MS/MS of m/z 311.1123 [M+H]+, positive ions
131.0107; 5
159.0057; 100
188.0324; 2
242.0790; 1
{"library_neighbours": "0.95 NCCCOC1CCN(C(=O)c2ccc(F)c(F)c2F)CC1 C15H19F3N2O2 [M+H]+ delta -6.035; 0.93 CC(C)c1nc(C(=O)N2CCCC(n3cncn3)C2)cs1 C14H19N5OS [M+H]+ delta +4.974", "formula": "C14H13F3N4O", "fragments": "159.0057 C7H2F3O+; 131.0107 C6H2F3+", "smiles": "O=C(c1cc(F)c(F)cc1F)N1CCC(n2ccnn2)CC1", "instrument": "Bruker timsTOF Pro 2", "collision_energy": "40 eV", "ccs": "173.8"}
